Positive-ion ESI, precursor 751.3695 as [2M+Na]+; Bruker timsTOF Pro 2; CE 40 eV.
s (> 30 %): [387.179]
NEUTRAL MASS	364.1899
FORMULA	C21H24N4O2
FRAGMENTS	387.179 C21H24N4NaO2+
